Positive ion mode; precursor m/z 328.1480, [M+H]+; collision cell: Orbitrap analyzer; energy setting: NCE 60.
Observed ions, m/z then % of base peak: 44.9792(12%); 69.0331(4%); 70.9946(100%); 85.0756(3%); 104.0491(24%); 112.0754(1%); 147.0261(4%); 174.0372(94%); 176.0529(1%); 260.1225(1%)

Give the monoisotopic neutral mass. 327.1405. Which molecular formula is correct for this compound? C18H21N3OS. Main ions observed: 174.0372 C10H8NS+, 104.0491 C7H6N+, 69.0331 C4H5O+. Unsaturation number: 10. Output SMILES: O=C(C1CC1)N1CCN(Cc2csc(-c3ccccc3)n2)CC1.
